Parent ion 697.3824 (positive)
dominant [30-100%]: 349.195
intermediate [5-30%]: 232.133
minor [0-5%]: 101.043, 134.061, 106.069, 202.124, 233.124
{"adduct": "[2M+H]+", "formula": "C19H28N2O2S", "smiles": "c1(CN2CCC(CO)CC2)ccc(C(=O)NCC2CCCS2)cc1", "instrument": "Bruker timsTOF Pro 2", "collision_energy": "20/40/60 eV combined", "ccs": "272.4"}
